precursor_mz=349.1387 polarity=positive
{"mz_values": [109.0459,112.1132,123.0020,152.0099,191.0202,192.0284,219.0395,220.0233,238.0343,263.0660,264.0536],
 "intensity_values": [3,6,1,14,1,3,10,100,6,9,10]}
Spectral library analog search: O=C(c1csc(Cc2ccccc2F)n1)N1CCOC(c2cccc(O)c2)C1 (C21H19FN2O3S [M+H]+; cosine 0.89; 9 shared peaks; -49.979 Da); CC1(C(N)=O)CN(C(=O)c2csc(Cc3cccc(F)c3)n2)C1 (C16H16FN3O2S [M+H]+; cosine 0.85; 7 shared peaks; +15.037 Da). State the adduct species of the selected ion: [M+H]+. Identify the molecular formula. C18H21FN2O2S. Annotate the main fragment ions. 263.0660 C13H12FN2OS+, 220.0233 C11H7FNOS+, 219.0395 C11H8FN2S+. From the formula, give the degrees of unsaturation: 9. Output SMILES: CC1N(C(=O)c2csc(Cc3cccc(F)c3)n2)CCOC1(C)C. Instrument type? Bruker timsTOF Pro 2. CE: 40 eV. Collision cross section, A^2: 183.9.
